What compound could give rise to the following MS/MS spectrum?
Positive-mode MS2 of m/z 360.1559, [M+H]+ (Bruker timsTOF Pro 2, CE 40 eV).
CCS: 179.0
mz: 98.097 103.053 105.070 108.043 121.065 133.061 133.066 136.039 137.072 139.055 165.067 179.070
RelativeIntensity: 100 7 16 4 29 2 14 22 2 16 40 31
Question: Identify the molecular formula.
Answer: C18H21N3O5
Question: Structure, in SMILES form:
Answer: Cc1nn(C)c(=O)c(C(=O)NCCc2ccc(OCC(=O)O)cc2)c1C
Question: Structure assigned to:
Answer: 2-(4-{2-[(2,5,6-trimethyl-3-oxo-2,3-dihydropyridazin-4-yl)formamido]ethyl}phenoxy)acetic acid
